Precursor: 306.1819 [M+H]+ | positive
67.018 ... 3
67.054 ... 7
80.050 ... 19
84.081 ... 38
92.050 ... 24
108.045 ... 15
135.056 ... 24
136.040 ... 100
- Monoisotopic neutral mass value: 305.1739
- what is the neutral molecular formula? C16H23N3O3
- Detected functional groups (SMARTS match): amide, alcohol, tertiary amine, pyridine, pyrrolidine
- Structure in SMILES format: Cc1cc(=O)c(C(=O)NC2CCCC2N2CCC(O)C2)c[nH]1
- Name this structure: N-[(1R,2S)-2-(3-hydroxypyrrolidin-1-yl)cyclopentyl]-6-methyl-4-oxo-1,4-dihydropyridine-3-carboxamide
- Which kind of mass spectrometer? Bruker timsTOF Pro 2
- Which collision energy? 60 eV
- Collision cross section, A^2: 173.7
